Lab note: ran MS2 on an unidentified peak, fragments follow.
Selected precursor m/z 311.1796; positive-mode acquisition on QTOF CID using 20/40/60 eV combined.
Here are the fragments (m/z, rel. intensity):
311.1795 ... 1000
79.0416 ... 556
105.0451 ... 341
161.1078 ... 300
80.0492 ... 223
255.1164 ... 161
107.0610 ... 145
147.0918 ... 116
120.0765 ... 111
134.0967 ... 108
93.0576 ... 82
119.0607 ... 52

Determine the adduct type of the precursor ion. [M+H]+
Formula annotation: C16H26N2O2S
Molecular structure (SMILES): CCC(CC)CS(=O)(=O)N1CC(C)(C)C1c1ccncc1
Compound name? 4-[1-(2-ethylbutanesulfonyl)-3,3-dimethylazetidin-2-yl]pyridine
